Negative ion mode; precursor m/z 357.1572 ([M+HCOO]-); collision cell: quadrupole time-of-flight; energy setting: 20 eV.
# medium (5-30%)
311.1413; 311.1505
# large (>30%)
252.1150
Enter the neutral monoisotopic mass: 312.1586. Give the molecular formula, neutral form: C17H20N4O2. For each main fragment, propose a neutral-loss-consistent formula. 311.1505 C17H19N4O2-; 252.1150 C15H14N3O-. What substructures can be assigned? amide; alcohol; benzene ring; piperidine; pyrimidine. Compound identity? 2-[3-hydroxy-1-(2-phenylpyrimidin-4-yl)piperidin-3-yl]acetamide. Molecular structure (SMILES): NC(=O)CC1(O)CCCN(c2ccnc(-c3ccccc3)n2)C1.
